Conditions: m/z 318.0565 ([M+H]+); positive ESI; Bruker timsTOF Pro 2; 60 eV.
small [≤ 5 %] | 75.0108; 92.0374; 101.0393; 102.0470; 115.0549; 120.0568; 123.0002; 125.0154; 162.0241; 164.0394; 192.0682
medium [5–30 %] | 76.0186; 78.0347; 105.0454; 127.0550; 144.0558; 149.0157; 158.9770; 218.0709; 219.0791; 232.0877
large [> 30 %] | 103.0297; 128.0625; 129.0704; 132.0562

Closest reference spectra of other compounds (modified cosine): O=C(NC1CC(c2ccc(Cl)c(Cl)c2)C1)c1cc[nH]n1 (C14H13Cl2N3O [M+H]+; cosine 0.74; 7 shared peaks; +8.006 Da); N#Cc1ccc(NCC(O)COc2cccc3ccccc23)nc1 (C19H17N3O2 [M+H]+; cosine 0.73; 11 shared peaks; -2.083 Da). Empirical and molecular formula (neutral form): C16H13Cl2N3. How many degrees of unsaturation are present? 11. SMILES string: CC1c2cc(Cl)cc(Cl)c2CCN1c1cccc(C#N)n1. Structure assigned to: 6-(5,7-dichloro-1-methyl-1,2,3,4-tetrahydroisoquinolin-2-yl)pyridine-2-carbonitrile.
